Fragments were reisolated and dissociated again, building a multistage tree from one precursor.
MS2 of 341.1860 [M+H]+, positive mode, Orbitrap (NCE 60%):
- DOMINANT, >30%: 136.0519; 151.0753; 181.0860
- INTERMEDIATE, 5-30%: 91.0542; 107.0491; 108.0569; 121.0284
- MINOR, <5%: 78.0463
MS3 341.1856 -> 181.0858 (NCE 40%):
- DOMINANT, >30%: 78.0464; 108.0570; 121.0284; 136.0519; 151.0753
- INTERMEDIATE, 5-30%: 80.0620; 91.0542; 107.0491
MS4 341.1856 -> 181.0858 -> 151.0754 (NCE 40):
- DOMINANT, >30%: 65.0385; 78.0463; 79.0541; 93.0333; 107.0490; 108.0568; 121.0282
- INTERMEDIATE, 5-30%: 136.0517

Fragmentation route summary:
C20H25N2O3+ -(C10H12N2)-> C10H13O3+ -(CH2O)-> C9H11O2+
Question: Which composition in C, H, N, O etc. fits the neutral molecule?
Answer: C20H24N2O3
Question: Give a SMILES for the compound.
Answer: COc1cc(OC)c(OC)cc1CNCCc1c[nH]c2ccccc12
